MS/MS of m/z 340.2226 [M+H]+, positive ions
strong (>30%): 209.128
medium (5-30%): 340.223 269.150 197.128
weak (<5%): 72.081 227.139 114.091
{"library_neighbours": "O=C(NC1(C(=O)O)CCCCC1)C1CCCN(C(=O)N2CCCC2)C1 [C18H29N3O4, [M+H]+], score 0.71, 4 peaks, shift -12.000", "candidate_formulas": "C12H30ClN7O2 (+1.1 ppm), C17H29N3O4 (-1.4 ppm), C18H30FN3S (+2.6 ppm), C14H30FN3O5 (-4.8 ppm); 11 CHNOPSFCl formulas within 5 ppm", "formula": "C17H29N3O4", "rdbe": "5", "smiles": "CC(C)N(CCC(=O)O)C(=O)C1CCCN(C(=O)N2CCCC2)C1", "instrument": "Orbitrap ID-X", "collision_energy": "NCE 20%"}
